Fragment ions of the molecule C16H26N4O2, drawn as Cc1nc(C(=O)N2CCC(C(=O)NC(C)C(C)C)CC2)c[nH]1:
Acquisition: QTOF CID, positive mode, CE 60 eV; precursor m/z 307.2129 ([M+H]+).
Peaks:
MZ=81.045, relInt=25, ion=C4H5N2+
MZ=84.081, relInt=15, ion=C5H10N+
MZ=94.065, relInt=8, ion=C6H8N+
MZ=109.040, relInt=100, ion=C5H5N2O+
MZ=112.076, relInt=11, ion=C6H10NO+
Ion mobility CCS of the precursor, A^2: 176.1
